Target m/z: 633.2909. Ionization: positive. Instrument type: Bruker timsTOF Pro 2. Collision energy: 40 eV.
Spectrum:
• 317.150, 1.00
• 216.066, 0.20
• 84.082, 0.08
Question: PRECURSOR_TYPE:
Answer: [2M+H]+
Question: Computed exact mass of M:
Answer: 316.1423
Question: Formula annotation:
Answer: C17H20N2O4
Question: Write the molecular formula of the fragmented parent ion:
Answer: C34H41N4O8+
Question: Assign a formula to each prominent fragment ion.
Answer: 317.150 C17H21N2O4+; 216.066 C12H10NO3+; 84.082 C5H10N+
Question: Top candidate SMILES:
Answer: O=C1CC(Cc2ccc(C(=O)N3CCCC3CO)cc2)C(=O)N1
